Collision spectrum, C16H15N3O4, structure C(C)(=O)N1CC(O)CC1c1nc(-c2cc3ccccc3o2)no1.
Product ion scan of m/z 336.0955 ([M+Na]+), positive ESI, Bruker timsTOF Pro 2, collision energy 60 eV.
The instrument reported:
Intense [>30%]: 86.060 [C4H8NO+]
Moderate [5-30%]: 68.049 [C4H6N+], 121.075
Faint [<5%]: 92.007
CCS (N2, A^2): 237.4
